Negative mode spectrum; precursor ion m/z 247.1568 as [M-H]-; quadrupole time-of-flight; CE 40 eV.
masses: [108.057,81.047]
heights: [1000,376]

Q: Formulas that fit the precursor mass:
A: C13H20N4O (+1.5 ppm), C10H21FN4O2 (-3.1 ppm), C13H28S2 (+3.4 ppm), C11H25N2O2P (-5.2 ppm), C12H25ClN2O (-5.9 ppm); 6 CHNOPSFCl formulas within 10 ppm
Q: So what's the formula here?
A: C13H20N4O
Q: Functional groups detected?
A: urea, pyrimidine
Q: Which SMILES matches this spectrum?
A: c1nc(C)ncc1NC(=O)NC(C)(C)C1CCC1
